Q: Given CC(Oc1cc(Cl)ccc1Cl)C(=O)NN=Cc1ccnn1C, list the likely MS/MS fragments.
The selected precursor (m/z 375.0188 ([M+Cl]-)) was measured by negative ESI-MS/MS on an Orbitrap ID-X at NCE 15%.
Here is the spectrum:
mz=123.067 h=27
mz=160.955 h=475
mz=214.966 h=42
mz=231.992 h=315
mz=267.019 h=96
mz=339.040 h=999
